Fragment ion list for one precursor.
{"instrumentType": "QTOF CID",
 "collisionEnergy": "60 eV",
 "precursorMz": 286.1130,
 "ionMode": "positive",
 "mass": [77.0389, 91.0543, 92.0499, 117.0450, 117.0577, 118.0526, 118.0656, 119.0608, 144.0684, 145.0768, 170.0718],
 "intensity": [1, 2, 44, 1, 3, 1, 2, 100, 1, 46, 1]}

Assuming [M+H]+, subtracting the adduct gives 286.1130 - 1.0073 = 285.1057 Da for the neutral.
Neutral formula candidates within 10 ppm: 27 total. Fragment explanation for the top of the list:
C15H21Cl2N +2.2 ppm, 100%
C14H15N5S +3.2 ppm, 100%
C6H11F4N9 -5.7 ppm, 100%
C16H13F2N3 -7.1 ppm, 100%
C16H16ClN3 +8.6 ppm, 100%
Tie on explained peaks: C14H15N5S vs C15H21Cl2N. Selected C14H15N5S at +3.2 ppm, RDBE 10.
Which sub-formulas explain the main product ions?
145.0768 C9H9N2+, loss of C5H7N3S
119.0608 C7H7N2+, loss of C7H9N3S
Cleaved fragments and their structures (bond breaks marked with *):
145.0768 *Cc1cn2cccc(C)c2n1
119.0608 *c1cn2cccc(*)c2n1
Formula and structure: C14H15N5S; Cc1cc(N)nc(SCc2cn3cccc(C)c3n2)n1
